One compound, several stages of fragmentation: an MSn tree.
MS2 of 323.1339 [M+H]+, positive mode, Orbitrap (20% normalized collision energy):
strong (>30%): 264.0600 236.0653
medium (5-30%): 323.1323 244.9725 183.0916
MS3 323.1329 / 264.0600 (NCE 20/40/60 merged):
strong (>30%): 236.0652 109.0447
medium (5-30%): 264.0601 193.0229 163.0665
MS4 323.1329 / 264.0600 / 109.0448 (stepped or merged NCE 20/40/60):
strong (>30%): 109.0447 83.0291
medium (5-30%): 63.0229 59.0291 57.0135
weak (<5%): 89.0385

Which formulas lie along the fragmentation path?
C15H20FN4OS+, minus C3H9N gives C12H11FN3OS+, minus C5H5N3OS gives C7H6F+
- Which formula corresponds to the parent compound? C15H19FN4OS
- Deduced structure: CC(C)NC(=O)CN(C)c1nnc(Cc2ccc(F)cc2)s1
